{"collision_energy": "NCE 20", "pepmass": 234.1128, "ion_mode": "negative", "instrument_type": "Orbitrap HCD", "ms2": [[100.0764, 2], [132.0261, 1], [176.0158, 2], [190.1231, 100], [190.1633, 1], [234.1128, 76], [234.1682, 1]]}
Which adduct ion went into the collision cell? [M-H]-
Q: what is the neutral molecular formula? C13H17NO3
Main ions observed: 190.1231 C12H16NO-
Structural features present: carboxylic acid, amide, benzene ring
Connectivity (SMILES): C(=O)(O)c1ccc(CNC(=O)C(C)(C)C)cc1
Name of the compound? 4-[(2,2-DIMETHYLPROPANAMIDO)METHYL]BENZOIC ACID
